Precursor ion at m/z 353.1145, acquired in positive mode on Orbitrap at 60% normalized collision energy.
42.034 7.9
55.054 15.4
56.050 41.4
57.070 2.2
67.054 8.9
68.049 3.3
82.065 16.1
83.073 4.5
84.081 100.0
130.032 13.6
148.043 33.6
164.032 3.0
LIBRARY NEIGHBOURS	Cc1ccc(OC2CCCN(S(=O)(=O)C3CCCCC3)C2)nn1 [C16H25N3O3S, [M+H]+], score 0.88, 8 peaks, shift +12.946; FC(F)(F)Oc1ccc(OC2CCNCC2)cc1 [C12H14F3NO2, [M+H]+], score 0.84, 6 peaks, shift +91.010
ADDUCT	[M+H]+
CANDIDATE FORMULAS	C13H22Cl2N4O3 (+0.9 ppm), C14H19F3N2O3S (+1.1 ppm), C11H20F4N2O4S (-2.2 ppm), C13H18F2N2O7 (-2.8 ppm), C14H22FO7P (-4.2 ppm); 52 CHNOPSFCl formulas within 5 ppm
FORMULA	C14H19F3N2O3S
FRAGMENTS	148.043 C5H10NO2S+; 84.081 C5H10N+; 56.050 C3H6N+
DIAGNOSTIC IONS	57.070 = butyl cation
SMILES	C(F)(F)(F)c1cccc(OCC2CCN(S(=O)(=O)C(C)C)C2)n1
